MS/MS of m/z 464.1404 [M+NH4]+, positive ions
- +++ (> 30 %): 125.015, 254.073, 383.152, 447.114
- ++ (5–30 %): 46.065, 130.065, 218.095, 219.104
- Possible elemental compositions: C22H23ClN2O4S (-0.3 ppm), C18H21F6O4P (-3.6 ppm), C25H22ClF3S (-3.8 ppm); 165 CHNOPSFCl formulas within 5 ppm
- What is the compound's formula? C22H23ClN2O4S
- Give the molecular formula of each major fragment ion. 447.114 C22H24ClN2O4S+, 130.065 C9H8N+, 125.015 C7H6Cl+
- What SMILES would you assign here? O=C(Cn1cc(S(=O)(=O)Cc2ccccc2Cl)c2ccccc21)NCC1CCCO1
- Which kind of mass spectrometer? Orbitrap ID-X
- Collision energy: merged NCE 15/20/60
